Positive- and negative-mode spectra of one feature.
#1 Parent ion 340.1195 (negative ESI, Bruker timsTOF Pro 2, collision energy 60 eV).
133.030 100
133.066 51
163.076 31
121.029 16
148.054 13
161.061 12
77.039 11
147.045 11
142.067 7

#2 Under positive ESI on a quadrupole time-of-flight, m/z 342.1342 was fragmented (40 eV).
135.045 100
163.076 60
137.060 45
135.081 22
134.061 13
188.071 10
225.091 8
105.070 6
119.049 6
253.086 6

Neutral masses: 341.1268 from 340.1195 as [M-H]-; 341.1269 from 342.1342 as [M+H]+.
Formula: C19H19NO5
Fragments: from the [M-H]- precursor, 163.076 C10H11O2-; 148.054 C9H8O2-; 133.066 C9H9O-; 133.030 C8H5O2-; 121.029 C7H5O2-
Smiles: COc1ccc2c(c1)OCC(C(=O)NCc1cccc(C(=O)O)c1)C2
